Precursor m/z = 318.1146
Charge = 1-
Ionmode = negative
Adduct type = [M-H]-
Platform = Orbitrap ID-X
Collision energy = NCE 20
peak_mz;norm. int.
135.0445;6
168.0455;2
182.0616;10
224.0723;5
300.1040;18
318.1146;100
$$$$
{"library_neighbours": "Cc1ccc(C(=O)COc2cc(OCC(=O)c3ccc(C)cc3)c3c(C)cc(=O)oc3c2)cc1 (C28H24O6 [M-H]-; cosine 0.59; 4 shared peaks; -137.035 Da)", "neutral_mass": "319.1220", "candidate_formulas": "C17H18FNO4 (-0.3 ppm), C9H20ClF2N5O3 (-1.2 ppm), C10H18FN7O2S (-2.5 ppm), C18H19F2NS (+3.9 ppm); 23 CHNOPSFCl formulas within 5 ppm", "formula": "C17H18FNO4", "precursor_ion": "C17H17FNO4-", "fragments": "300.1040 C17H15FNO3-, 224.0723 C11H11FNO3-, 135.0445 C8H7O2-", "smiles": "COc1ccc(C(=O)NCC2(O)CCCc3occc32)cc1F"}
